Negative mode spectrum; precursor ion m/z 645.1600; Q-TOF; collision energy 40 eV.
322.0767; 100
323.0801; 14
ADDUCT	[2M-H]-
NEUTRAL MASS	323.0837
FORMULA	C15H15ClFN3O2
